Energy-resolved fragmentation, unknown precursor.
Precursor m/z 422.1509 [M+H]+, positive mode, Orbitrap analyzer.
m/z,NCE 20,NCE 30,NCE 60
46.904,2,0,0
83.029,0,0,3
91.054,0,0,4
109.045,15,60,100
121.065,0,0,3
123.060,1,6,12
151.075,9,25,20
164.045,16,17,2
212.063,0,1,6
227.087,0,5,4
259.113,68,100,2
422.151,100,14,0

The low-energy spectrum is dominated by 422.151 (C23H21FN3O4+), the high-energy spectrum by 109.045 (C7H6F+).
Elemental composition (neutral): C23H20FN3O4. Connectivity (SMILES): COc1cc(Cn2c(=O)n(Cc3ccc(F)cc3)c(=O)c3ncccc32)cc(OC)c1.
